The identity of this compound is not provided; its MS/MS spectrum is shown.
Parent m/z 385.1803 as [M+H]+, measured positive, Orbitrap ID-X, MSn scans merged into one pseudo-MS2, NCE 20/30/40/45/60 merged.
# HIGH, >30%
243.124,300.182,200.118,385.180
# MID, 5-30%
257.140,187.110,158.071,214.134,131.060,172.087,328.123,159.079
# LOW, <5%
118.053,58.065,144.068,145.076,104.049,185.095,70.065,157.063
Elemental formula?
C19H24N6OS
Write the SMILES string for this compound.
CN1CC(c2ccnc(N3CCCC3)n2)C2(C1)CN(C(=O)c1nccs1)C2
